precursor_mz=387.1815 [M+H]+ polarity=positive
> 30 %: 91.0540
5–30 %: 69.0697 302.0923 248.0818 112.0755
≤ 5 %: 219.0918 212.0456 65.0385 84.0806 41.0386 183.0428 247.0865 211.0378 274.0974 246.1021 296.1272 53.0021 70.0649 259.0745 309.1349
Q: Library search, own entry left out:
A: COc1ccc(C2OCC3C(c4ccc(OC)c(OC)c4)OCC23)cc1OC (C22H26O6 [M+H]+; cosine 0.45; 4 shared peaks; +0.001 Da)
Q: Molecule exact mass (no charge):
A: 386.1743
Q: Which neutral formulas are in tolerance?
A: C23H22N4O2 (-0.1 ppm), C16H32Cl2N2O4 (+0.8 ppm), C13H20F2N10O2 (+0.9 ppm), C12H27FN6O5S (-1.4 ppm); 48 CHNOPSFCl formulas within 5 ppm
Q: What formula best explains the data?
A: C23H22N4O2
Q: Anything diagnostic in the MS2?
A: 91.0540 = benzyl/tropylium; 84.0806 = tetrahydropyridinium (piperidine type)
Q: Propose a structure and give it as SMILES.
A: O=C(c1ccc2c(c1)n(Cc1ccccc1)c(=O)c1ccnn12)N1CCCCC1
Q: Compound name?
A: 5-BENZYL-7-(PIPERIDINE-1-CARBONYL)-4H,5H-PYRAZOLO[1,5-A]QUINOXALIN-4-ONE
Q: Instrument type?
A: Orbitrap ID-X
Q: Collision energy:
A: NCE 60
